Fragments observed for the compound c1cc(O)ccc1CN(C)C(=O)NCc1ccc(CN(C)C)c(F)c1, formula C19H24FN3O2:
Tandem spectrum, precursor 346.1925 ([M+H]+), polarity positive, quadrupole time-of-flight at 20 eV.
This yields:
x <- c(346.193, 301.135, 244.113, 240.151, 209.109, 207.094, 195.094, 138.072, 109.045, 107.049)
i <- c(47, 27, 6, 5, 5, 2, 100, 4, 5, 7)
ion <- c("C19H25FN3O2+", "C17H18FN2O2+", NA, "C12H19FN3O+", "C11H14FN2O+", "C11H12FN2O+", "C10H12FN2O+", "C8H9FN+", "C7H6F+", "C7H7O+")
Collision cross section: 172.1
